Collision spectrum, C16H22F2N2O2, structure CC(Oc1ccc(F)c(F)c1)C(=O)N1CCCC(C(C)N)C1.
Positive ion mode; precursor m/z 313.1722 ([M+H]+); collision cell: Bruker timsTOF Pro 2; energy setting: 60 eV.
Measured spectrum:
**High (30-100%)** 127.0360 [C7H5F2+] 109.0451 [C7H6F+] 113.0202 [C6H3F2+] 129.0516 [C7H7F2+] 96.0814 [C6H10N+]
**Mid (5-30%)** 112.1125 [C7H14N+] 157.0464 [C8H7F2O+] 84.0810 [C5H10N+] 152.1079 141.0266 82.0655 [C5H8N+] 110.0966 [C7H12N+] 137.0403 83.0296 [C5H4F+] 91.0545 [C7H7+] 79.0549
